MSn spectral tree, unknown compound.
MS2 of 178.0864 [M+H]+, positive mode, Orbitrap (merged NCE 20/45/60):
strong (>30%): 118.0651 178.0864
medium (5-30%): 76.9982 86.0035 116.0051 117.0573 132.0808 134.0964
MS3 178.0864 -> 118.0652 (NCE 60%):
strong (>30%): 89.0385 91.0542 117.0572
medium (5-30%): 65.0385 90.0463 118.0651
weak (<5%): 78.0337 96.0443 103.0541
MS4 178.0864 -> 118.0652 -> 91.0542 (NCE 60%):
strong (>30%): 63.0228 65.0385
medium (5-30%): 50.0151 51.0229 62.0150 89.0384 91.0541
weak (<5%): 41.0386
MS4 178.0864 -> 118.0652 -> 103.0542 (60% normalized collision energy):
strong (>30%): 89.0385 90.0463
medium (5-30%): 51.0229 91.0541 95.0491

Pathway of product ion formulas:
C10H12NO2+ -(C2H4O2)-> C8H8N+ -(CHN)-> C7H7+
C10H12NO2+ -(C2H4O2)-> C8H8N+ -(HN)-> C8H7+
FORMULA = C10H11NO2
SMILES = Cc1ccncc1C1CC1C(=O)O
